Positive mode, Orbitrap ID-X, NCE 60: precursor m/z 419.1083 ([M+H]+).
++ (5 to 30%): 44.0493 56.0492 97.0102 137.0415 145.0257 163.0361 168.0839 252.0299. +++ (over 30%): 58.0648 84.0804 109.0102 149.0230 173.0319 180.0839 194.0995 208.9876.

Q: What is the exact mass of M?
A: 418.0997
Q: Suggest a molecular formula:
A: C18H21F3N2O2S2
Q: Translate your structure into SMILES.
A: C1(c2cccs2)CCN(CCNS(=O)(=O)c2ccc(C(F)(F)F)cc2)CC1
